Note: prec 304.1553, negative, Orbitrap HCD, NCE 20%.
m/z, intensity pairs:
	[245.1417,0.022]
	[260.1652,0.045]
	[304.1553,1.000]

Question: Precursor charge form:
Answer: [M-H]-
Question: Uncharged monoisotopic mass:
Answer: 305.1627
Question: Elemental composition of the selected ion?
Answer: C17H22NO4-
Question: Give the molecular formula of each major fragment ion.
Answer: 260.1652 C16H22NO2-
Question: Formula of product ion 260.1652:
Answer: C16H22NO2-
Question: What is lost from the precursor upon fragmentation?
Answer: CO2 (carbon dioxide) to 260.1652
Question: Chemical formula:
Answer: C17H23NO4
Question: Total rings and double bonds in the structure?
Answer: 7
Question: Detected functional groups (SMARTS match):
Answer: carboxylic acid, amide, methoxy, benzene ring
Question: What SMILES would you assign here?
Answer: COc1ccc(NC(=O)C2CCC(C)(C(=O)O)C2(C)C)cc1
Question: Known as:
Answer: 3-[(4-Methoxyanilino)carbonyl]-1,2,2-trimethylcyclopentanecarboxylic acid
